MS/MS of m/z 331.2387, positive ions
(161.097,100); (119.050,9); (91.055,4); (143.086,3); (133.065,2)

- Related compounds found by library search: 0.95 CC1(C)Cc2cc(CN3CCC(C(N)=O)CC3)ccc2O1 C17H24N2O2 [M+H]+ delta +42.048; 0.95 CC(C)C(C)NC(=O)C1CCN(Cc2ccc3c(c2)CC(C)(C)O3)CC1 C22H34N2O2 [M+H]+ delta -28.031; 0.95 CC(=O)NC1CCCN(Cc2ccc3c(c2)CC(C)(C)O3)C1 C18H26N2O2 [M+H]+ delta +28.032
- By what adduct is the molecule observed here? [M+H]+
- Composition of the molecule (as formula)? C20H30N2O2
- Fragment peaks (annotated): 161.097 C11H13O+, 119.050 C8H7O+, 91.055 C7H7+
- What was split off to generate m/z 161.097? C9H18N2O
- Which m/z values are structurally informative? 91.055 = benzyl/tropylium
- Can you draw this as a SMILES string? CCCC(=O)NC1CCCN(Cc2ccc3c(c2)CC(C)(C)O3)C1
- Identity: N-{1-[(2,2-dimethyl-2,3-dihydro-1-benzofuran-5-yl)methyl]piperidin-3-yl}butanamide
- Which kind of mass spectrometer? Bruker timsTOF Pro 2
- Collision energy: 40 eV
- Collision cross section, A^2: 192.9
